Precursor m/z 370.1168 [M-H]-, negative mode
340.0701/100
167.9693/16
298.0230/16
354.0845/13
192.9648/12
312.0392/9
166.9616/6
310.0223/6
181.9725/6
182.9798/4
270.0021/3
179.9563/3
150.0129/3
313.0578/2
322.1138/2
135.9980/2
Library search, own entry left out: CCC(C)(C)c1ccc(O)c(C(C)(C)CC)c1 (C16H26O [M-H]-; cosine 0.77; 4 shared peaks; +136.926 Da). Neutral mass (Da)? 371.1238. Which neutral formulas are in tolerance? C18H21N5S2 (+0.6 ppm), C10H22F4N3O5P (+2.0 ppm), C20H19F2N3S (-7.3 ppm); 93 CHNOPSFCl formulas within 10 ppm. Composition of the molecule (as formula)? C18H21N5S2. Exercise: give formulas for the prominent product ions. 340.0701 C16H14N5S2-; 298.0230 C13H8N5S2-; 167.9693 C5H2N3S2-. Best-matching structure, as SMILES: CSc1nc2ncnc(NC(C)c3cccc(N4CCCC4)c3)c2s1. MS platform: Bruker timsTOF Pro 2. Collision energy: 60 eV. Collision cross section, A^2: 197.9.
